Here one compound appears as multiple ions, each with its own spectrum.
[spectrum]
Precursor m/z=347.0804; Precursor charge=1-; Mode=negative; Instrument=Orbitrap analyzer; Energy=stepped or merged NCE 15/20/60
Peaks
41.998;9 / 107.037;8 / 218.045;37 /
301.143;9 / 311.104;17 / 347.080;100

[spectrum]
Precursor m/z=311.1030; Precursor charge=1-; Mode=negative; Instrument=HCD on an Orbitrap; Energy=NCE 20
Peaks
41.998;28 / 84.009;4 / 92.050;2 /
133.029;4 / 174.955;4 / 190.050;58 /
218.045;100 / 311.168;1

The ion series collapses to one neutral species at 312.1110 from 347.0804 as [M+Cl]-, 312.1103 from 311.1030 as [M-H]-.
Q: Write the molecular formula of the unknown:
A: C17H16N2O4
Q: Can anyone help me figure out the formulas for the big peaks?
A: from the [M+Cl]- precursor, 311.104 C17H15N2O4-, 218.045 C11H8NO4-, 41.998 CNO-
Q: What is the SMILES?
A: o1c(-c2ccco2)ccc1C(O)CNC(=O)Nc1ccccc1
